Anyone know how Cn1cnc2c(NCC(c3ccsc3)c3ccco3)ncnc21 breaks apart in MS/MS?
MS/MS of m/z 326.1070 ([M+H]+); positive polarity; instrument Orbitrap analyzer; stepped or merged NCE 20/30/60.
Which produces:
- peak(93.0334, 0.06) C6H5O+
- peak(108.0556, 0.03)
- peak(109.0106, 0.11) C6H5S+
- peak(115.0542, 0.12)
- peak(133.0509, 0.18) C6H5N4+
- peak(134.0184, 0.04) C8H6S+
- peak(135.0665, 0.09) C6H7N4+
- peak(149.0419, 0.03) C9H9S+
- peak(150.0773, 0.71) C6H8N5+
- peak(151.0614, 0.02)
- peak(162.0773, 1.00) C7H8N5+
- peak(177.0369, 0.20) C10H9OS+
- peak(229.0546, 0.03) C11H9N4S+
- peak(258.0806, 0.05) C12H12N5S+
- peak(326.1064, 0.49) C16H16N5OS+
